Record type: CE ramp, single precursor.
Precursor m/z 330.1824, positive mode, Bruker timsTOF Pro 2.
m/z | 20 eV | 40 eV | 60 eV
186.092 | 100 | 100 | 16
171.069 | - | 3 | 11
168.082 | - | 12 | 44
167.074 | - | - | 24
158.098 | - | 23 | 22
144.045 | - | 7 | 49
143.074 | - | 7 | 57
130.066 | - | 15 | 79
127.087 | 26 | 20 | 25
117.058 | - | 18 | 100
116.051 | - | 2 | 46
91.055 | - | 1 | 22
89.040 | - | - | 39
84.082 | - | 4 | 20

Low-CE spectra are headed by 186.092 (C12H12NO+); high-CE spectra are headed by 117.058 (C8H7N+).
Adduct	[M+H]+
Formula	C18H23N3O3
Name	(1-carbamoylpyrrolidin-2-yl)methyl 1-propyl-1H-indole-2-carboxylate
Smiles	CCCn1c(C(=O)OCC2CCCN2C(N)=O)cc2ccccc21
